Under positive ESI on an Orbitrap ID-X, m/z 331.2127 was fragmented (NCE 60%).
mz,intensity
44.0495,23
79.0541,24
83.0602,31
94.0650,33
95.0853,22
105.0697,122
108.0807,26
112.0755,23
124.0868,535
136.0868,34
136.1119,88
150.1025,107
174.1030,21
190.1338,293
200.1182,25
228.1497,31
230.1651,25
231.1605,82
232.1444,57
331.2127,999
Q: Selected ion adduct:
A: [M+H]+
Q: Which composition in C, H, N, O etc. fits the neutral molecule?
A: C18H26N4O2
Q: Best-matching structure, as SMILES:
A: Cc1cc(N2C3CCC2CC2(C3)CN(C)C(=O)C(C)O2)nc(C)n1
